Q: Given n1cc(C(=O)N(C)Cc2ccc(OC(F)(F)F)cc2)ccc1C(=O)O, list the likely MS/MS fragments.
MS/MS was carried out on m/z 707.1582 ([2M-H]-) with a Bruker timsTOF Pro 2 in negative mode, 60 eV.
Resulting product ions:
> 30 % at m/z 84.990 309.086.
5–30 % at m/z 134.046.
≤ 5 % at m/z 252.063.
